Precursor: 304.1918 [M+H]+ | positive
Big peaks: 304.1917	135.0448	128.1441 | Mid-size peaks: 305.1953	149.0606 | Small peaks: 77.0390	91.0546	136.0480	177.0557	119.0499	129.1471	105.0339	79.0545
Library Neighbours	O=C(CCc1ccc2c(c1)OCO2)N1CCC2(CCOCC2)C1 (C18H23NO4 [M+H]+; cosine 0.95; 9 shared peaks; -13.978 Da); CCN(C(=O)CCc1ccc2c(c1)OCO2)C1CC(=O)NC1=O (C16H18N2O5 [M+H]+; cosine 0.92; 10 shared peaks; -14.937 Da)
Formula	C18H25NO3
Precursor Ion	C18H26NO3+
Diagnostic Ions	91.0546 = benzyl/tropylium; 77.0390 = phenyl
Smiles	CCCC1CCCCN1C(=O)CCc1cccc2c1OCO2
Instrument	Bruker timsTOF Pro 2
Collision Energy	stepped 20/40/60 eV
Ccs	170.7
